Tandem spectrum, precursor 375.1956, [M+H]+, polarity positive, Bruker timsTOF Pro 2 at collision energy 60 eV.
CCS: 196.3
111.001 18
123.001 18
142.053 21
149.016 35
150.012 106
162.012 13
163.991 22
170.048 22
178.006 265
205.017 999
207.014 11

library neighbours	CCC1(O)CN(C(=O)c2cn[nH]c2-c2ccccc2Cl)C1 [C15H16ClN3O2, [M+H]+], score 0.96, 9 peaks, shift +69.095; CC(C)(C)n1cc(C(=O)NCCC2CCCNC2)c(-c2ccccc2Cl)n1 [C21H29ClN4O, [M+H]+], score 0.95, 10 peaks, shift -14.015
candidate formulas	C20H27ClN4O (+2.6 ppm), C18H23FN6O2 (+4.5 ppm), C16H31N4O2PS (-5.9 ppm), C23H25F3O (+6.9 ppm), C26H24F2 (+9.9 ppm); 72 CHNOPSFCl formulas within 10 ppm
formula	C20H27ClN4O
groups	amide; secondary amine; benzene ring; piperidine; pyrazole; aryl chloride
smiles	CC(C)(C)n1cc(C(=O)NCC2CCCNC2)c(-c2ccccc2Cl)n1
name	1-tert-butyl-3-(2-chlorophenyl)-N-[(piperidin-3-yl)methyl]-1H-pyrazole-4-carboxamide
